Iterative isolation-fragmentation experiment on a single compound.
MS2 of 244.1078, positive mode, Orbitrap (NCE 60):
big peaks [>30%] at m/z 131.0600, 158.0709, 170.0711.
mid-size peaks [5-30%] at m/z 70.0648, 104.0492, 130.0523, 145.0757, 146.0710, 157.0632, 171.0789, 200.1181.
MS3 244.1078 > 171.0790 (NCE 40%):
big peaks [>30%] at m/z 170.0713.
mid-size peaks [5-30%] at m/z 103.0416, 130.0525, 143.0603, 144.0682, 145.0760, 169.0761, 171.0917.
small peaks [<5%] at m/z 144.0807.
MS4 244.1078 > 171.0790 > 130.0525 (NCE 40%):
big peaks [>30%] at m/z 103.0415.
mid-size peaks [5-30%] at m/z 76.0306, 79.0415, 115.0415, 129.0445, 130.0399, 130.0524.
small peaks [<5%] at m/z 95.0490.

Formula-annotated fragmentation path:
C13H14N3O2+ -(C3H5O2)-> C10H9N3+ -(C2H3N)-> C8H6N2+
adduct: [M+H]+
formula: C13H13N3O2
smiles: O=C(O)C1CCCN1c1ncnc2ccccc12
name: 1-(quinazolin-4-yl)pyrrolidine-2-carboxylic acid
